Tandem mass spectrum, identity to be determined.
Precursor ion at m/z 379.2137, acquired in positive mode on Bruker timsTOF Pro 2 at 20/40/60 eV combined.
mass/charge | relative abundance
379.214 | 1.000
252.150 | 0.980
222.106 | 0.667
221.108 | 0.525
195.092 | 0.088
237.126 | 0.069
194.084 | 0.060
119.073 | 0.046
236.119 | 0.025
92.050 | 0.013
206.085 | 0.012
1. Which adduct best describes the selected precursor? [M+H]+
2. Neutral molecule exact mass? 378.2056
3. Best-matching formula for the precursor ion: C22H27N4O2+
4. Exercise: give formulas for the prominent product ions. 252.150 C16H18N3+, 221.108 C15H13N2+, 195.092 C13H11N2+, 194.084 C13H10N2+
5. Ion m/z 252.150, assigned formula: C16H18N3+
6. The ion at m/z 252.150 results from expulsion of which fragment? C6H9NO2
7. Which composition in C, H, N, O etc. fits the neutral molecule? C22H26N4O2
8. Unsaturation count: 12
9. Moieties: urea; benzene ring; imidazole
10. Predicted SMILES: CC(c1ccc(-n2cnc3ccccc32)cc1)N(C)C(=O)NC1CCOCC1
11. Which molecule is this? 1-{1-[4-(1H-1,3-benzodiazol-1-yl)phenyl]ethyl}-1-methyl-3-(oxan-4-yl)urea
